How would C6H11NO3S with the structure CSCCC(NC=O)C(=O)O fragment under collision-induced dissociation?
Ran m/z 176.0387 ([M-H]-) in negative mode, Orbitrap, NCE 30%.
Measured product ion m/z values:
46.996(1000) (CH3S-)
70.029(52) (C3H4NO-)
84.045(199) (C4H6NO-)
98.024(645) (C4H4NO2-)
128.035(192)
176.038(78)
